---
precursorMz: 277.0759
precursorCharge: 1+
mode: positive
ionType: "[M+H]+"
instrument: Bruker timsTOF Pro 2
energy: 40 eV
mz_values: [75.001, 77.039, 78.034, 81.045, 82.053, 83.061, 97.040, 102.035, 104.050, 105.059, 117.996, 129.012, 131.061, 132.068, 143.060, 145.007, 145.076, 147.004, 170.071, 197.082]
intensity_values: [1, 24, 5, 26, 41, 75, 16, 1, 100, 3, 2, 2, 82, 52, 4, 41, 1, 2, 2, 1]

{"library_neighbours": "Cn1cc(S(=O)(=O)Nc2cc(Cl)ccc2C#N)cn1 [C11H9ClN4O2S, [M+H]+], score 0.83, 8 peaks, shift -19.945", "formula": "C12H12N4O2S", "name": "N-(2-cyano-3-methylphenyl)-1-methyl-1H-pyrazole-4-sulfonamide", "smiles": "Cc1cccc(NS(=O)(=O)c2cnn(C)c2)c1C#N"}
